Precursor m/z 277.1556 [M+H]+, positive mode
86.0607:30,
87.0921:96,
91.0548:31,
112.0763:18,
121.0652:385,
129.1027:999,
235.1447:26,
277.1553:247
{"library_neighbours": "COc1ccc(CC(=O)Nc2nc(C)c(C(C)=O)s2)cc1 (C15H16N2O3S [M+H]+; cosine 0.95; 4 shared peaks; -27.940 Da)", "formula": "C15H20N2O3", "fragments": "129.1027 C6H13N2O+; 121.0652 C8H9O+; 91.0548 C7H7+; 87.0921 C4H11N2+; 86.0607 C4H8NO+", "diagnostic_ions": "91.0548 = benzyl/tropylium", "smiles": "COc1ccccc1CC(=O)N1CCN(C(C)=O)CC1", "instrument": "Bruker timsTOF Pro 2", "collision_energy": "20 eV", "ccs": "164.0"}
